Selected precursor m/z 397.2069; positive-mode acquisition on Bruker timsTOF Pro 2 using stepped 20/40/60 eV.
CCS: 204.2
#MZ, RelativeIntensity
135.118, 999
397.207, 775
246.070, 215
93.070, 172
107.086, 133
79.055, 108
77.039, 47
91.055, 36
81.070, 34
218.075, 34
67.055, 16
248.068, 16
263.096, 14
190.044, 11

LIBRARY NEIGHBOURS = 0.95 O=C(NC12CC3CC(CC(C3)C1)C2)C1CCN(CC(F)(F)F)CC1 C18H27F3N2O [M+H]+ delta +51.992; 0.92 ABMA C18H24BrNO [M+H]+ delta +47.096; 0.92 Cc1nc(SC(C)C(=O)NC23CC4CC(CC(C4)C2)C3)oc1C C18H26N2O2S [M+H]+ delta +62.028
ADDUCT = [M+H]+
NEUTRAL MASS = 396.1984
CANDIDATE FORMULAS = C22H28N4OS (+3.1 ppm), C19H38ClO2PS (-5.7 ppm), C13H27F2N8O2P (+8.5 ppm); 82 CHNOPSFCl formulas within 10 ppm
FORMULA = C22H28N4OS
PRECURSOR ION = C22H29N4OS+
GROUPS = amide, thioether, benzene ring
SMILES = CCc1ccccc1-n1cnnc1SCC(=O)NC12CC3CC(CC(C3)C1)C2
NAME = N-(adamantan-1-yl)-2-{[4-(2-ethylphenyl)-4H-1,2,4-triazol-3-yl]sulfanyl}acetamide
